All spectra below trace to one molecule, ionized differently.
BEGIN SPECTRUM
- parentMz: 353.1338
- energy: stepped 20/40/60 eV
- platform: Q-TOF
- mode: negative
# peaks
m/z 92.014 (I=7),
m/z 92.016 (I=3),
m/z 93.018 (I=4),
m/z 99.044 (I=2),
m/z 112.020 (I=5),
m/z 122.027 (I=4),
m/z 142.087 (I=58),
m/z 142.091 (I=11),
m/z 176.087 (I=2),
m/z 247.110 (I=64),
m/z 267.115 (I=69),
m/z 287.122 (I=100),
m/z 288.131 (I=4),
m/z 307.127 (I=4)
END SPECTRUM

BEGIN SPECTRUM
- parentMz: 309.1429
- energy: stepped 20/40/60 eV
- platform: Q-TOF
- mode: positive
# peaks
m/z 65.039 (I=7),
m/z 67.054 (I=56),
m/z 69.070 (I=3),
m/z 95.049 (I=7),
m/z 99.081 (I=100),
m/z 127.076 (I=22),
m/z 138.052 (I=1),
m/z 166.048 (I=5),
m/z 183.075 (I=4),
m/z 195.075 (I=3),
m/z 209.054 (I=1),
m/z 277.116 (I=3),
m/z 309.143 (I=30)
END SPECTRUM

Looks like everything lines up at 308.1356 from 353.1338 as [M+HCOO]-; 308.1356 from 309.1429 as [M+H]+ neutral.
Formula: C13H19F3N2O3
Fragments: from the [M+H]+ precursor, 127.076 C7H11O2+; 99.081 C6H11O+; 95.049 C6H7O+; 67.054 C5H7+; 65.039 C5H5+
Smiles: COCC1(C(=O)N2CC(C(N)=O)C(C(F)(F)F)C2)CCC1
Name: (3S,4S)-1-[1-(methoxymethyl)cyclobutanecarbonyl]-4-(trifluoromethyl)pyrrolidine-3-carboxamide
